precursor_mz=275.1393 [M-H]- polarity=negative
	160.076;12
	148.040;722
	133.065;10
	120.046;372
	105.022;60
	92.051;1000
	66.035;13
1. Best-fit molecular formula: C15H20N2O3
2. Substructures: amide; lactam; benzene ring
3. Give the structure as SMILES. Cc1cc(NC(=O)C2CCC(=O)N2)ccc1OC(C)C
4. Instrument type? Bruker timsTOF Pro 2
5. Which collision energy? 60 eV
6. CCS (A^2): 174.9
